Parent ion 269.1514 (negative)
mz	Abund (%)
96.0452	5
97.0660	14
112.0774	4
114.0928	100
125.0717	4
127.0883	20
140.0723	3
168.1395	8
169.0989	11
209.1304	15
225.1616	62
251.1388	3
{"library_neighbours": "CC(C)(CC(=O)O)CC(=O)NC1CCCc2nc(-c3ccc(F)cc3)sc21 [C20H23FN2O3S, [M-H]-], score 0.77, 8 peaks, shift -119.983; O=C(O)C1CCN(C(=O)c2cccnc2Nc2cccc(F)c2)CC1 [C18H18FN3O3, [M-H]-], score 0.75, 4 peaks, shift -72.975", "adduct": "[M-H]-", "neutral_mass": "270.1580", "formula": "C13H22N2O4", "groups": "carboxylic acid, amide, lactam", "smiles": "CN1CC(NC(=O)CC(C)(C)CC(=O)O)CCC1=O", "instrument": "Bruker timsTOF Pro 2", "collision_energy": "40 eV"}
